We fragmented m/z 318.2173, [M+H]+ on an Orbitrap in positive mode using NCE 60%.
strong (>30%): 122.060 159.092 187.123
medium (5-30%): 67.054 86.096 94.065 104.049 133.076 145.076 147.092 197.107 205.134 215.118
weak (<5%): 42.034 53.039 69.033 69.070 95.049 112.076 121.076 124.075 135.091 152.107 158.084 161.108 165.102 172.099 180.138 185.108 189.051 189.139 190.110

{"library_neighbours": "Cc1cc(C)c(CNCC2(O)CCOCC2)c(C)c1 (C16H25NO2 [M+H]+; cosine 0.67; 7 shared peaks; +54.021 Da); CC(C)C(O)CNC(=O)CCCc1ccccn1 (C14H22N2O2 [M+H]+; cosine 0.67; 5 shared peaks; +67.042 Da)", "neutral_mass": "317.2103", "candidate_formulas": "C18H27N3O2 (-1.0 ppm), C13H28ClN7 (+1.7 ppm), C11H27N9S (-3.1 ppm), C11H24FN9O (+3.9 ppm), C15H28FN3O3 (-4.6 ppm); 7 CHNOPSFCl formulas within 5 ppm", "formula": "C18H27N3O2", "fragments": "215.118 C13H15N2O+; 197.107 C13H13N2+; 187.123 C12H15N2+; 159.092 C10H11N2+; 147.092 C9H11N2+; 133.076 C8H9N2+; 122.060 C7H8NO+; 86.096 C5H12N+", "smiles": "CC(O)c1cccc(N2CCC(C(=O)N3CCCCC3)CC2)n1"}
